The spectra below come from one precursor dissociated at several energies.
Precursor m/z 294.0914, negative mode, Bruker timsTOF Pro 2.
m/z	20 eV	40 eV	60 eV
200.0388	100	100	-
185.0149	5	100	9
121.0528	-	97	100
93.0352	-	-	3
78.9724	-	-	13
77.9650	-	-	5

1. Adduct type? [M-H]-
2. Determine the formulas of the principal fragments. 200.0388 C8H10NO3S-; 185.0149 C7H7NO3S-; 78.9724 HNO2S-
3. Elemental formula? C13H17N3O3S
4. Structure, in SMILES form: COc1ccc(S(=O)(=O)NC(C)c2cc[nH]n2)c(C)c1
